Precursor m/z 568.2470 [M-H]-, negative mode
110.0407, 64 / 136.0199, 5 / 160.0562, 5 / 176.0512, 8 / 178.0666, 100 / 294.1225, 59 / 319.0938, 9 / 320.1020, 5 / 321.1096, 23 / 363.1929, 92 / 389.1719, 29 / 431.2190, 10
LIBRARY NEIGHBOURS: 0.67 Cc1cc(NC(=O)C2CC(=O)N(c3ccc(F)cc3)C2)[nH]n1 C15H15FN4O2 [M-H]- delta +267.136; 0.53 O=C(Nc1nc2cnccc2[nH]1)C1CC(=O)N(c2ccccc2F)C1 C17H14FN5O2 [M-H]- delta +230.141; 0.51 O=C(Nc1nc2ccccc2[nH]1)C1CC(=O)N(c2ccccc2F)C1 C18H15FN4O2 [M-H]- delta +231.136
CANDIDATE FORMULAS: C32H40ClNO6 (-0.2 ppm), C31H32FN7O3 (-1.4 ppm), C33H44ClNOS2 (-1.8 ppm), C22H43N5O8S2 (-1.8 ppm), C24H38ClFN9O2P (-2.8 ppm); 198 CHNOPSFCl formulas within 5 ppm
FORMULA: C31H32FN7O3
FRAGMENTS: 363.1929 C20H23N6O-; 321.1096 C16H13N6O2-; 110.0407 C6H5FN-
SMILES: CN(C)C(=O)c1cc2cnc(Nc3ccc(NC(=O)C4(C(=O)Nc5ccc(F)cc5)CC4)cc3)nc2n1C1CCCC1
NAME: CDK9-IN-8
INSTRUMENT: Orbitrap ID-X
COLLISION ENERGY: NCE 45%
